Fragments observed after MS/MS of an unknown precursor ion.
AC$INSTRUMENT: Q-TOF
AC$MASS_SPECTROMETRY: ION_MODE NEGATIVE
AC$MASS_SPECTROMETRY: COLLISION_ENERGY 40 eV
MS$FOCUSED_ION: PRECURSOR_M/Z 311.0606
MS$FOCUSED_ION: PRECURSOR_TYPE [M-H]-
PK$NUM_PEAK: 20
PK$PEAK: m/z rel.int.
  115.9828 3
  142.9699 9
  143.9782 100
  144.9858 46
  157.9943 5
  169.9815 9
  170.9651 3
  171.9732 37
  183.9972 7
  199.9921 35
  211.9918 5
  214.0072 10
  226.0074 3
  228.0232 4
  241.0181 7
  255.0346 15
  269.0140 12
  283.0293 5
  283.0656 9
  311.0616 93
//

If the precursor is [M-H]-, then M = 311.0606 + 1.0073 = 312.0679 Da.
10 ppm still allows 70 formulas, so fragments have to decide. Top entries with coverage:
C14H14ClFN2O3 +0.6 ppm, 100%
C13H14FN2O4P +1.1 ppm, 100%
C7H11ClF2N8O2 +5.5 ppm, 100%
While C14H14ClFN2O3 and C13H14FN2O4P explain an equal share of the peaks, the assignment goes to C14H14ClFN2O3 (+0.6 ppm, RDBE 8).
Fragment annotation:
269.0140 C11H7ClFN2O3-, loss of C3H6
255.0346 C11H9ClFN2O2-, loss of C3H4O
214.0072 C9H6ClFNO2-, loss of C5H7NO
199.9921 C8H4ClFNO2-, loss of C6H9NO
171.9732 C7H2ClFO2-, loss of C7H11N2O
144.9858 C6H3ClFO-, loss of C8H10N2O2
143.9782 C6H2ClFO-, loss of C8H11N2O2
Rough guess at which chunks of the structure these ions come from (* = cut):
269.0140 *N1CCN(C(=O)c2cc(F)c(O)c(Cl)c2)CC1=O
255.0346 *c1c(F)cc(C(=O)N2CCN(*)C(=O)C2)cc1Cl
171.9732 *C(=O)c1cc(F)c(O)c(Cl)c1
144.9858 *c1cc(F)c(O)c(Cl)c1
The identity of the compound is O=C(c1cc(F)c(O)c(Cl)c1)N1CCN(C2CC2)C(=O)C1, formula C14H14ClFN2O3.
